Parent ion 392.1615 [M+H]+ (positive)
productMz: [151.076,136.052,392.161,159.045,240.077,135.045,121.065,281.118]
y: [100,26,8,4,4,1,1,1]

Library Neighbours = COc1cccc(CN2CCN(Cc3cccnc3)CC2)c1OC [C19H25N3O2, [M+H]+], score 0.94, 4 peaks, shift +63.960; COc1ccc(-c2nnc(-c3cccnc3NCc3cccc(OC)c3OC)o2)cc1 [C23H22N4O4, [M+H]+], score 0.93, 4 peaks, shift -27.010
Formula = C22H21N3O4
Fragments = 240.077 C13H10N3O2+; 159.045 C10H7O2+; 151.076 C9H11O2+; 136.052 C6H6N3O+
Smiles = COc1cccc(Cn2nccc2NC(=O)C2=Cc3ccccc3OC2)c1OC
Instrument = Bruker timsTOF Pro 2
Collision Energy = 20 eV
Ccs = 200.4
